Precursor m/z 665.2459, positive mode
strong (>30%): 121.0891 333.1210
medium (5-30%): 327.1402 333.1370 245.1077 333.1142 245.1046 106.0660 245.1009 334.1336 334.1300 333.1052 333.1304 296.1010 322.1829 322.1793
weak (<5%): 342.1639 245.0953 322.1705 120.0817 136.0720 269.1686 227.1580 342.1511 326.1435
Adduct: [2M+H]+
Formula: C17H20N2O3S
Precursor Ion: C34H41N4O6S2+
Fragments: 121.0891 C8H11N+; 120.0817 C8H10N+; 106.0660 C7H8N+
Smiles: CC(=O)Nc1cc(S(=O)(=O)Nc2ccc(C)cc2C)ccc1C
Instrument: Bruker timsTOF Pro 2
Collision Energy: 20/40/60 eV combined
Ccs: 245.6
